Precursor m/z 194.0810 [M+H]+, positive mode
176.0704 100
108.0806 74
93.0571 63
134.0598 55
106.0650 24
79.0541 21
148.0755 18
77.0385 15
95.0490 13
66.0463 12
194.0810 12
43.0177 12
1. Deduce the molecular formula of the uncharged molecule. C10H11NO3
2. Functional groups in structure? carboxylic acid, amide, benzene ring
3. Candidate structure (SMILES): CC(=O)Nc1cccc(C(=O)O)c1C
4. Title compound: 3-ACETAMIDO-2-METHYLBENZOIC ACID
5. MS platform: Orbitrap ID-X, MSn scans merged into one pseudo-MS2
6. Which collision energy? stepped or merged NCE 20/30/40/60
